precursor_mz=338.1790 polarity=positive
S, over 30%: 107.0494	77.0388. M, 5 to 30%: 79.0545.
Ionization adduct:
[M+H]+
Determine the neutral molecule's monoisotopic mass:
337.1712
Give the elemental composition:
C18H27NO3S
Which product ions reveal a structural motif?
77.0388 = phenyl
Functional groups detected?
sulfone, secondary amine, benzene ring
Compound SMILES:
O=S1(=O)CCCC(NCc2cccc(OC3CCCCC3)c2)C1
Which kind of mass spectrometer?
Bruker timsTOF Pro 2
Energy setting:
60 eV
CCS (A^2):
191.4
